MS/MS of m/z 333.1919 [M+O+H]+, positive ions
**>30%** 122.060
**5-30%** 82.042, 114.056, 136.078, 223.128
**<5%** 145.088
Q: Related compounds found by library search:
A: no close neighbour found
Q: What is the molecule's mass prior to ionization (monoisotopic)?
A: 316.1899
Q: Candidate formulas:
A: C17H24N4O2 (-0.7 ppm), C12H24F4N4O (+3.4 ppm), C11H26F2N4O4 (-7.9 ppm); 19 CHNOPSFCl formulas within 10 ppm
Q: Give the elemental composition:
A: C17H24N4O2
Q: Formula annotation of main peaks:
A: 122.060 C7H8NO+
Q: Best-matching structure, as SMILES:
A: Cc1nn(Cc2ncc(C3CC3)o2)c(C)c1C1COCCN1C
Q: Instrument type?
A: Bruker timsTOF Pro 2
Q: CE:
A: 40 eV
Q: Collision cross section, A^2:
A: 185.3
